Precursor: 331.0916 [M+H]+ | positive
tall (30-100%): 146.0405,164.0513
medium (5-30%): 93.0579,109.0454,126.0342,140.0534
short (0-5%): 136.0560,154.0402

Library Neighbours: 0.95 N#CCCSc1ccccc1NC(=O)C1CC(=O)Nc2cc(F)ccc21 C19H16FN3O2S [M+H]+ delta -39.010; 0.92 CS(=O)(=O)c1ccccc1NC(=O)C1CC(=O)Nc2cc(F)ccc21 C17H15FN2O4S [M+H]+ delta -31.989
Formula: C17H15FN2O2S
Rdbe: 11
Groups: amide, lactam, thioether, benzene ring, aryl fluoride
Smiles: CSc1ccccc1NC(=O)C1CC(=O)Nc2cc(F)ccc21
Instrument: Bruker timsTOF Pro 2
Collision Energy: 20/40/60 eV combined
Ccs: 174.2
